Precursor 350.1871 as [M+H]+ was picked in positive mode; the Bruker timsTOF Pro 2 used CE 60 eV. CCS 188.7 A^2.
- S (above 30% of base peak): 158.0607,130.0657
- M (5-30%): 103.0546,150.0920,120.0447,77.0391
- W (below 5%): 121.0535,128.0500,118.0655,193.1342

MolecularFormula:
C21H23N3O2
Which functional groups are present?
amide, methoxy, aniline nitrogen, benzene ring, indole, piperazine
Give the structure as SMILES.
COc1ccccc1N1CCN(C(=O)c2c(C)[nH]c3ccccc23)CC1
